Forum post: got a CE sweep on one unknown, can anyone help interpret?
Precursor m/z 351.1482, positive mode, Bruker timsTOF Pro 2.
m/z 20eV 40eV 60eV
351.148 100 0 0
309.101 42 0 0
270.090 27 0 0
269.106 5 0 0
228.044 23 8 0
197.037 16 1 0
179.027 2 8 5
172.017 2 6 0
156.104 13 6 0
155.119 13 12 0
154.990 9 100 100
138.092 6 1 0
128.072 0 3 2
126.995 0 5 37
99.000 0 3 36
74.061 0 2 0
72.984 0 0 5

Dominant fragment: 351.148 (C18H24ClN2O3+) at low energy, 154.990 (C7H4ClO2+) at high energy.
ADDUCT	[M+H]+
FORMULA	C18H23ClN2O3
SMILES	O=C(c1cc(Cl)ccc1OC(C)C)N1CC(NC(=O)C2CCC2)C1
